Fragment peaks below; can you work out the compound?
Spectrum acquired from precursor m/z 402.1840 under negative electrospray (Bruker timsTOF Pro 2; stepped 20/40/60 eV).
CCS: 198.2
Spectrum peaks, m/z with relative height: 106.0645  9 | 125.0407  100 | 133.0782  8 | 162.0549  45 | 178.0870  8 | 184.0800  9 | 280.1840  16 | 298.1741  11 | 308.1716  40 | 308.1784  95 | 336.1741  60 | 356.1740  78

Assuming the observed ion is [M+HCOO]-, M is 402.1840 - 44.9982 = 357.1858 Da.
Formula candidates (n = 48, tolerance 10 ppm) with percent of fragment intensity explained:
C13H24FN9S -0.4 ppm, 100%
C20H24FN3O2 +1.5 ppm, 100%
C18H23F4N3 +8.4 ppm, 100%
C15H22F3N7 -8.6 ppm, 100%
On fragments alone C20H24FN3O2 and C18H23F4N3 are a draw. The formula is C20H24FN3O2 (+1.5 ppm, RDBE 10).
Product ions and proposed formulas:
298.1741 C18H21FN3-, loss of C3H4O4
178.0870 C10H12NO2-, loss of C11H13FN2O2
162.0549 C9H8NO2-, loss of C12H17FN2O2
125.0407 C7H6FO-, loss of C14H19N3O3
106.0645 C7H8N-, loss of C14H17FN2O4
Suggested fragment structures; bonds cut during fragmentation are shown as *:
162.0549 *NC(=O)COc1cc(C)ccc1*
125.0407 *Oc1cc(C)ccc1F
Compound: Cc1ccc(F)c(OCC(=O)NC2CCN(Cc3ccncc3)CC2)c1; Formula: C20H24FN3O2
